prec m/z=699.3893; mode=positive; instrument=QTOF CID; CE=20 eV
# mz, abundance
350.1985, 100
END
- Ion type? [2M+H]+
- What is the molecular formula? C20H23N5O
- Product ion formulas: 350.1985 C20H24N5O+
- How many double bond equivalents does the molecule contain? 12
